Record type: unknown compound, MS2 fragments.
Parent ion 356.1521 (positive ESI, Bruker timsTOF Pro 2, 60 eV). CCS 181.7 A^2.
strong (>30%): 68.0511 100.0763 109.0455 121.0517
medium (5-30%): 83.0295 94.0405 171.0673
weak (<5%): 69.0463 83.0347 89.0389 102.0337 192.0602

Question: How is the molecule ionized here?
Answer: [M+H]+
Question: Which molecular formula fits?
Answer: C18H18FN5O2
Question: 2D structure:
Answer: COC1CC(c2nnc3cnccn23)N(C(=O)Cc2ccc(F)cc2)C1
